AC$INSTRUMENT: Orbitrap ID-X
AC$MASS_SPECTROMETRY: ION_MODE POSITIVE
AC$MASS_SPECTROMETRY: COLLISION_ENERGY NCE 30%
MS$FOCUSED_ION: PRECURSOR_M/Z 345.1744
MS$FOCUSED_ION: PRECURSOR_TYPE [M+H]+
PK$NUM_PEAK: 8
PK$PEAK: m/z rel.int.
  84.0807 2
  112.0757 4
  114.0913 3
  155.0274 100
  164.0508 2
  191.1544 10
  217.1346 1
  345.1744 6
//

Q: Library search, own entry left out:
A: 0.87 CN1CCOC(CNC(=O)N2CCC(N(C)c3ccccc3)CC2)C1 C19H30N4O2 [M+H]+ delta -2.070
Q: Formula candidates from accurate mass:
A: C18H24N4OS (+0.1 ppm), C18H30ClO2P (-0.2 ppm), C17H28O5S (+4.0 ppm); 27 CHNOPSFCl formulas within 5 ppm
Q: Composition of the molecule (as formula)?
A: C18H24N4OS
Q: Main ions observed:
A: 191.1544 C12H19N2+; 155.0274 C6H7N2OS+; 114.0913 C6H12NO+; 112.0757 C6H10NO+
Q: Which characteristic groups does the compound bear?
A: amide, aniline nitrogen, benzene ring, piperazine, thiazole
Q: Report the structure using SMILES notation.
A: CCNc1ncc(C(=O)N2CCN(c3ccccc3)CC2CC)s1
